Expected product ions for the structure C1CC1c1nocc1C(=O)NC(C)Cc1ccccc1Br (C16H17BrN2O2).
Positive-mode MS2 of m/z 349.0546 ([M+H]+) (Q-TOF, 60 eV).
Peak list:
• 168.9651 <100> = C7H6Br+
• 90.0468 <29> = C7H6+
• 89.0390 <16> = C7H5+
• 68.0137 <15> = C3H2NO+
• 117.0700 <10> = C9H9+
• 108.0448 <7> = C6H6NO+
• 115.0546 <3> = C9H7+
Ion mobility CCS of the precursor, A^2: 166.3
